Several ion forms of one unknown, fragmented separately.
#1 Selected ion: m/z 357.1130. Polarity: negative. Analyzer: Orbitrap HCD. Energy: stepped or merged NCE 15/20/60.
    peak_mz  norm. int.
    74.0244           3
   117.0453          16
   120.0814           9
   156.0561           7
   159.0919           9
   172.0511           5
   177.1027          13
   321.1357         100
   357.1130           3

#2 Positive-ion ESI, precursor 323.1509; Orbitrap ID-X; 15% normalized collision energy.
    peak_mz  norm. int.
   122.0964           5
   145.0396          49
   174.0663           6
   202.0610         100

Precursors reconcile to 322.1436 from 357.1130 as [M+Cl]-; 322.1436 from 323.1509 as [M+H]+.
FORMULA: C18H18N4O2
FRAGMENTS: from the [M+Cl]- precursor, 321.1357 C18H17N4O2-, 177.1027 C10H13N2O-, 159.0919 C10H11N2-, 120.0814 C8H10N-, 117.0453 C7H5N2-
SMILES: Cc1cccc(C)c1NC(=O)CNC(=O)c1ccc2[nH]ncc2c1
